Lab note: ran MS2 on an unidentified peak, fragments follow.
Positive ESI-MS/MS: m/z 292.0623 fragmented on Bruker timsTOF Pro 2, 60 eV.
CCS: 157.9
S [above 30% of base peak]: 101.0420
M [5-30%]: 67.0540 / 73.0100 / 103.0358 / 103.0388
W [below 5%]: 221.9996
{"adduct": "[M+H]+", "neutral_mass": "291.0541", "precursor_ion": "C12H13F3NO2S+", "fragments": "103.0358 C5H5F2+, 101.0420 C5H9S+, 73.0100 C3H5S+, 67.0540 C5H7+", "formula": "C12H12F3NO2S", "smiles": "O=C(NC1CCCSC1)c1cc(F)c(F)c(O)c1F"}
